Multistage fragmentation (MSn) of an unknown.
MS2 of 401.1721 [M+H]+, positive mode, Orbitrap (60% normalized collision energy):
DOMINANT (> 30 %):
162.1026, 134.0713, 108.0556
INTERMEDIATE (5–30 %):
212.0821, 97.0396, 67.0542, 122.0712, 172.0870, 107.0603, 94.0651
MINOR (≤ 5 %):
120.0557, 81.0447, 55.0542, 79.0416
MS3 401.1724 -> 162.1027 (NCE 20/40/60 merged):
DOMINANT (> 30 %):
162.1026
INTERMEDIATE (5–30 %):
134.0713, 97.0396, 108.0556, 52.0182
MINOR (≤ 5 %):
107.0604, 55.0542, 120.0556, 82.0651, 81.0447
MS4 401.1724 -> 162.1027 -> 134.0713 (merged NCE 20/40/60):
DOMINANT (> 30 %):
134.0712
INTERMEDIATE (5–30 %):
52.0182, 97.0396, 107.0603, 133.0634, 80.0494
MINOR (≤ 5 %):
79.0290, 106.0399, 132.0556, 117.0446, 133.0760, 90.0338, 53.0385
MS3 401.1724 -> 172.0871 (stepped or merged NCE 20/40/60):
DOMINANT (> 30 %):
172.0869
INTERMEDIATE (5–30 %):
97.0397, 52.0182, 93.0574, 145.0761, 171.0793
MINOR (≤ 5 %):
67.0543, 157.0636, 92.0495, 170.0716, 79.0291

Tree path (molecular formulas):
C22H21N6O2+ -(C13H9N3O2)-> C9H12N3+ -(C2H4)-> C7H8N3+
Assigned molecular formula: C22H20N6O2. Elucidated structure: c1cc(Oc2cccnc2)ccc1-c1noc(C2CCCN(c3cnccn3)C2)n1.
